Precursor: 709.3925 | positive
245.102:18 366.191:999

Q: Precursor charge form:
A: [2M+Na]+
Q: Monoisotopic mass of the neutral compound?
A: 343.2008
Q: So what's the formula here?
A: C18H25N5O2
Q: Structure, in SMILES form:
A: CN(Cc1ccccc1)C(=O)NCCCn1nc2n(c1=O)CCCC2
Q: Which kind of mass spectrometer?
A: Bruker timsTOF Pro 2
Q: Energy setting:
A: 40 eV
Q: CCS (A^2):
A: 263.9
